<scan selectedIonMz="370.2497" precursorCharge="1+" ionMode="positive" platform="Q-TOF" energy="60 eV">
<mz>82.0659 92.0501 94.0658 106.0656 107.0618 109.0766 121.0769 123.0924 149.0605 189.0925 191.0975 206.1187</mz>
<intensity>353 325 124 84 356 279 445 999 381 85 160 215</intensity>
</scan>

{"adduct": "[M+H]+", "neutral_mass": "369.2416", "precursor_ion": "C22H32N3O2+", "fragments": "149.0605 C9H9O2+; 123.0924 C7H11N2+; 121.0769 C7H9N2+; 107.0618 C6H7N2+; 82.0659 C5H8N+", "formula": "C22H31N3O2", "rdbe": "9", "smiles": "c1nc(N(C)C(C)C)ccc1CNC(c1ccc2c(c1)OCCO2)C(C)C"}
